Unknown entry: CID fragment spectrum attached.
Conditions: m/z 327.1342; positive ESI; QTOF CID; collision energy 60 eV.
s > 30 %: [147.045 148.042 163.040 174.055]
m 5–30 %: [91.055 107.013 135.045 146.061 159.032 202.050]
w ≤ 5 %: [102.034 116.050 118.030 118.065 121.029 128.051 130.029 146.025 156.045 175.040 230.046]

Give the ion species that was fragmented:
[M+H]+
Which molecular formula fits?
C18H18N2O4
Connectivity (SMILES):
O=C(c1ncoc1-c1ccc2c(c1)OCCO2)N1CC2CCC1C2
What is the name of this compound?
2-[5-(2,3-dihydro-1,4-benzodioxin-6-yl)-1,3-oxazole-4-carbonyl]-2-azabicyclo[2.2.1]heptane
